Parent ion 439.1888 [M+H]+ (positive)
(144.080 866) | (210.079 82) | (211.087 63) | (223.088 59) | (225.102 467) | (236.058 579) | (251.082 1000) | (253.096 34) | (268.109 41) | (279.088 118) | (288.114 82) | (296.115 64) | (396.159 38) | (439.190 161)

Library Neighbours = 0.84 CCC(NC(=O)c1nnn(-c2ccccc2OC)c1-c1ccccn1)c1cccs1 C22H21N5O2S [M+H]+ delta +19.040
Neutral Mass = 438.1804
Formula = C25H22N6O2
Precursor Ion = C25H23N6O2+
Rdbe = 18
Smiles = COc1ccccc1-n1nnc(C(=O)NCCc2c[nH]c3ccccc23)c1-c1ccccn1
Instrument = Orbitrap ID-X
Collision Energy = NCE 30
